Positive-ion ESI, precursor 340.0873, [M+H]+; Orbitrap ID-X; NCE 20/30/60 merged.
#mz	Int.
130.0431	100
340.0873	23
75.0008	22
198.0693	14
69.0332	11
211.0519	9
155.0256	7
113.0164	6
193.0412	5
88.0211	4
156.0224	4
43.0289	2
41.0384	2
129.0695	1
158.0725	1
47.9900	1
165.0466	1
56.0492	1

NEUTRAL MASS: 339.0808
PRECURSOR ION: C15H19ClN3O2S+
FRAGMENTS: 211.0519 C11H12ClO2+, 198.0693 C8H12N3OS+, 193.0412 C11H10ClO+, 156.0224 C5H6N3OS+, 155.0256 C8H8ClO+, 130.0431 C4H8N3S+, 113.0164 C4H5N2S+, 69.0332 C4H5O+
FORMULA: C15H18ClN3O2S
RDBE: 8
GROUPS: amide, benzene ring, aryl chloride
SMILES: CCc1nnc(NC(=O)CCCOc2ccc(Cl)cc2C)s1
